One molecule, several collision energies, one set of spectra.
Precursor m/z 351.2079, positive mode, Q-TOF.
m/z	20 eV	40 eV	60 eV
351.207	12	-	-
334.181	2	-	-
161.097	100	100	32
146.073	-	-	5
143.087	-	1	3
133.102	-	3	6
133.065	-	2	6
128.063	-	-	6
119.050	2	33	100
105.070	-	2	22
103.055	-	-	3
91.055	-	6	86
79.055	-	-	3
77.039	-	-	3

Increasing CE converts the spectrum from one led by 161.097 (C11H13O+) to one led by 119.050 (C8H7O+).
Ionized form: [M+H]+
For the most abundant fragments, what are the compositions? 161.097 C11H13O+; 119.050 C8H7O+; 105.070 C8H9+; 91.055 C7H7+
From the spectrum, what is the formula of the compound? C22H26N2O2
Structure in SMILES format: CC1(C)Cc2cccc(CNCc3cccc(N4CCCC4=O)c3)c2O1
